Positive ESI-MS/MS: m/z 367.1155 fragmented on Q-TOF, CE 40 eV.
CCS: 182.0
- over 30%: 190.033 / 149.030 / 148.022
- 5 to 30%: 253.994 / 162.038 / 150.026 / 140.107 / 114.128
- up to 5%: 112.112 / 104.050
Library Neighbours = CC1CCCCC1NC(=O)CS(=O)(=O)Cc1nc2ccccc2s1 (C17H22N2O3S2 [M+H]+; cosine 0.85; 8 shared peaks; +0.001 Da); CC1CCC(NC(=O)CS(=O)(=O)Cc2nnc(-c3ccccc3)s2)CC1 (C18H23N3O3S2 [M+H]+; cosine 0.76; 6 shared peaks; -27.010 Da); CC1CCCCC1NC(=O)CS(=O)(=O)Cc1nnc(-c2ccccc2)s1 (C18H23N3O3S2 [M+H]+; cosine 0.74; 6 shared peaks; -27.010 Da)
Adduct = [M+H]+
Neutral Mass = 366.1072
Formula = C17H22N2O3S2
Groups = amide, sulfone, benzene ring, thiazole, long alkyl chain
Smiles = O=C(CS(=O)(=O)Cc1nc2ccccc2s1)N1CCCCCCC1
